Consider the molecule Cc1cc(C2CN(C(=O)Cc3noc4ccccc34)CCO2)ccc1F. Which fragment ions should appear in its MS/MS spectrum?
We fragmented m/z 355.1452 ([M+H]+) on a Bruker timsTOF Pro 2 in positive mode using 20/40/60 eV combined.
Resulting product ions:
132.047 47
146.054 15
149.072 16
151.081 15
159.057 15
160.043 16
178.104 25
196.114 58
203.083 100
204.078 22
337.135 41
355.145 63
CCS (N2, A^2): 186.7
